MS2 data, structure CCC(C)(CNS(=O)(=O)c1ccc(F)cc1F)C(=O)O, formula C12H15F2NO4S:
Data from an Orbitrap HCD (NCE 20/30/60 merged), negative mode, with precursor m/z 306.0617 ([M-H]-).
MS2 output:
**HIGH [30-100%]** 191.9933 / 77.9649
**MID [5-30%]** 171.9869 / 306.0612 / 124.0198
**LOW [0-5%]** 104.0136 / 76.0187 / 128.0311
